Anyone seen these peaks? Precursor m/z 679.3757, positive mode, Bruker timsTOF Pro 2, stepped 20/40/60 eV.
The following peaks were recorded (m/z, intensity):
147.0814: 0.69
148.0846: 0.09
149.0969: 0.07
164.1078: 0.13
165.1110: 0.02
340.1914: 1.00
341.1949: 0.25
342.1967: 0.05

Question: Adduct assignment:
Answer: [2M+H]+
Question: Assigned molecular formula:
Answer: C21H25NO3
Question: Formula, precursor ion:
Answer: C42H51N2O6+
Question: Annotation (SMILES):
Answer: CCCOc1cccc(CC(=O)NCCc2ccc3c(c2)CCO3)c1
